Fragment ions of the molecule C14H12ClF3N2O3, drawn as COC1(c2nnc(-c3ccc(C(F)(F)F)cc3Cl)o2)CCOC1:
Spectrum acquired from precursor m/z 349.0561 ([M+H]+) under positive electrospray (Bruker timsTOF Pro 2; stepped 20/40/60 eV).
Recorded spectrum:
over 30%:
101.0600 [C5H9O2+],178.9876 [C7H3ClF3+],218.9935 [C8H3ClF3N2+],246.9882 [C9H3ClF3N2O+],248.9897,289.0355 [C12H9ClF3N2O+],317.0303 [C13H9ClF3N2O2+],349.0566 [C14H13ClF3N2O3+]
5 to 30%:
71.0495 [C4H7O+],132.0182,144.0187 [C7H3F3+],166.9879,204.9902,205.9984,220.9958,246.0290
CCS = 174.1
